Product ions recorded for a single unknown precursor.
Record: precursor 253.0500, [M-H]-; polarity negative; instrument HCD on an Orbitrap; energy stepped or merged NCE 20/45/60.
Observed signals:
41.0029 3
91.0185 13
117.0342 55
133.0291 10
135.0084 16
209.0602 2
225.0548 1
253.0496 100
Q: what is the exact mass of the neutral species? 254.0579. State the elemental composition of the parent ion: C15H9O4-. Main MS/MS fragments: 133.0291 C8H5O2-; 117.0342 C8H5O-; 91.0185 C6H3O-. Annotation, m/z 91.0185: C6H3O-. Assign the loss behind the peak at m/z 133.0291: C7H4O2. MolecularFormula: C15H10O4. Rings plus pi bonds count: 11. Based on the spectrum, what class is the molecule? Phenylpropanoids and polyketides > Flavonoids > Flavones. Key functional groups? phenol, benzene ring. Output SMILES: O=c1cc(-c2ccc(O)cc2)oc2cccc(O)c12. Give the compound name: 4',5-Dihydroxyflavone.
